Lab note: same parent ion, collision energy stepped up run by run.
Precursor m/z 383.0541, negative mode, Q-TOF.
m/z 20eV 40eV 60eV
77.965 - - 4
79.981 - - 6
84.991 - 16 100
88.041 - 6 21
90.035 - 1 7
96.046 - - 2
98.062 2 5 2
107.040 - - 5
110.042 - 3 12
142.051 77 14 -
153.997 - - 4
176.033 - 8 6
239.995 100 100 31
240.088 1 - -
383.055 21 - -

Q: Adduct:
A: [M-H]-
Q: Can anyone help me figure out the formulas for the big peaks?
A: 142.051 C6H8NO3-, 88.041 C3H6NO2-, 84.991 CF3O-
Q: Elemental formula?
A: C13H15F3N2O6S
Q: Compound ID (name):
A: (2S)-2-{3-[4-(trifluoromethoxy)benzenesulfonamido]propanamido}propanoic acid
Q: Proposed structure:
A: CC(NC(=O)CCNS(=O)(=O)c1ccc(OC(F)(F)F)cc1)C(=O)O
